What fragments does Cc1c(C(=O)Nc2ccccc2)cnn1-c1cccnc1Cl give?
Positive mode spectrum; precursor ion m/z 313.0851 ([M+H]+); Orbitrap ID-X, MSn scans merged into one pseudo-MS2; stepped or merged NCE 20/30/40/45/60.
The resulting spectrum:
**30-100%** 220.0274 [C10H7ClN3O+] 313.0852 [C16H14ClN4O+]
**5-30%** 76.0181 [C5H2N+] 111.9947 [C5H3ClN+] 129.0446 130.0053 131.0602 153.0213 156.0554 [C9H6N3+] 194.0480 [C9H9ClN3+]
**0-5%** 53.0022 90.0337 [C6H4N+] 102.0337 [C7H4N+] 106.0649 112.0392 117.0446 157.0633 [C9H7N3+] 165.0213 184.0505 [C10H6N3O+]
